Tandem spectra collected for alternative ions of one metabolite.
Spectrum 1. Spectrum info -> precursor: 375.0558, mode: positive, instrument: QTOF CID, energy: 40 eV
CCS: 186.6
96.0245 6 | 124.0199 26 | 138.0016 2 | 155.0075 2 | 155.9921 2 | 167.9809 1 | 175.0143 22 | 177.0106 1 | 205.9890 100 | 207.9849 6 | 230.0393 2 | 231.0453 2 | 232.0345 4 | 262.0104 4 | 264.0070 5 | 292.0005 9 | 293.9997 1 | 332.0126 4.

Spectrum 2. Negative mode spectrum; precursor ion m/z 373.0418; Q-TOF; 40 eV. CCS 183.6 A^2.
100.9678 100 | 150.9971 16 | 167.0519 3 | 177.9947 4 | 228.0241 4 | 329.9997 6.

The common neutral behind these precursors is 374.0485 from 375.0558 as [M+H]+; 374.0491 from 373.0418 as [M-H]-.
Composition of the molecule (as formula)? C14H13F3N4OS2. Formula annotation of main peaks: from the [M+H]+ precursor, 332.0126 C12H9F3N3OS2+; 292.0005 C12H7FN3OS2+; 262.0104 C11H8N3OS2+; 205.9890 C7H3F3NOS+. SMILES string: n1c(NC(=O)c2cccnc2SC(F)(F)F)sc2c1CCN(C)C2.
